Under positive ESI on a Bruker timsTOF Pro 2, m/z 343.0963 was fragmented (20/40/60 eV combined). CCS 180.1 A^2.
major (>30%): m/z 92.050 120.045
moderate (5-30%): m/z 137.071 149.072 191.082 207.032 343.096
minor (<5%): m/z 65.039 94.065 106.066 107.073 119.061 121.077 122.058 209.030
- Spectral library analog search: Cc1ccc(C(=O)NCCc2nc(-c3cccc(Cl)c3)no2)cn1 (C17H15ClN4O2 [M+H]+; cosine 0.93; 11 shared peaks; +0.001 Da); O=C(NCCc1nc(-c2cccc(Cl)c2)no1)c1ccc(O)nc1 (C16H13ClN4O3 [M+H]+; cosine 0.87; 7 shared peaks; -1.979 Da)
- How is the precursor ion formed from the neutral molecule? [M+H]+
- what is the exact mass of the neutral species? 342.0884
- What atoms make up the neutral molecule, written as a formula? C17H15ClN4O2
- Ring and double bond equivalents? 12
- What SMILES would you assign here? Cc1ccc(C(=O)NCCc2nc(-c3ccc(Cl)cc3)no2)cn1
